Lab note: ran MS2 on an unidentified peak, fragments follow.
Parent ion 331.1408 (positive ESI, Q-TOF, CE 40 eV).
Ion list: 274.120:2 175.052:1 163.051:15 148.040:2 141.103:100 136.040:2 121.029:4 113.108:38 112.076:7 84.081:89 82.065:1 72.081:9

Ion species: [M+H]+. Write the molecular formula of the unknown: C16H18N4O4. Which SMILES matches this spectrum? c12ccc(-c3noc(CNC4C(=O)NCC4(C)C)n3)cc1OCO2.
